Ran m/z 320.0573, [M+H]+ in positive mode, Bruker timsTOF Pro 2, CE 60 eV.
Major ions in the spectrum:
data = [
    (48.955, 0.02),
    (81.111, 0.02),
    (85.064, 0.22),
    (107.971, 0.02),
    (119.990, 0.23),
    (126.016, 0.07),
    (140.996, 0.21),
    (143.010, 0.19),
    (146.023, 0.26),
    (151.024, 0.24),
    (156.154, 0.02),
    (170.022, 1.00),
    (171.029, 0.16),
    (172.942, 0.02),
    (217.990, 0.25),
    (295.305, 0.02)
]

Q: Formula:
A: C13H12F3NO3S
Q: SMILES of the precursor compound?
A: N#Cc1ccc(S(=O)(=O)CC2CCCO2)cc1C(F)(F)F
